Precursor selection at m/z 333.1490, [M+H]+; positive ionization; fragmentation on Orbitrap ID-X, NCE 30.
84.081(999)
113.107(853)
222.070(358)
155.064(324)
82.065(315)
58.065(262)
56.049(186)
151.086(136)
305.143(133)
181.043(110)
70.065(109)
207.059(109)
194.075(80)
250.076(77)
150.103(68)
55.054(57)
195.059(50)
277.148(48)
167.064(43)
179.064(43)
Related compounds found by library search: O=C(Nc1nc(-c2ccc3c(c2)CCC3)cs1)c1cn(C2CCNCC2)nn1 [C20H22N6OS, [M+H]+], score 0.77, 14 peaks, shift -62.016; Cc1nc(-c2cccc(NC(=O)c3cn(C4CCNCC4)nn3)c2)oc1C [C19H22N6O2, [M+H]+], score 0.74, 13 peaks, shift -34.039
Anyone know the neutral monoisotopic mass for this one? 332.1419
Provide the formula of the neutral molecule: C15H20N6OS
Peak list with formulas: 250.076 C10H12N5OS+; 181.043 C8H9N2OS+; 155.064 C7H11N2S+; 84.081 C5H10N+; 82.065 C5H8N+; 70.065 C4H8N+; 58.065 C3H8N+; 56.049 C3H6N+
What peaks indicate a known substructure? 84.081 = tetrahydropyridinium (piperidine type)
Rings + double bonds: 9
Putative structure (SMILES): n1c(NC(=O)c2cn(C3CCNCC3)nn2)sc2c1CCCC2
